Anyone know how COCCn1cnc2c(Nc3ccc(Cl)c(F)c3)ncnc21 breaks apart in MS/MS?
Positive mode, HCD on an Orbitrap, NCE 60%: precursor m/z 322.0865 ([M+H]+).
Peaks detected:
M (5-30%) | 94.0397	202.0649	229.0759	237.0337	242.0836 [C12H9FN5+]
S (>30%) | 59.0489 [C3H7O+]	228.0680 [C11H7FN5+]	264.0447 [C11H8ClFN5+]
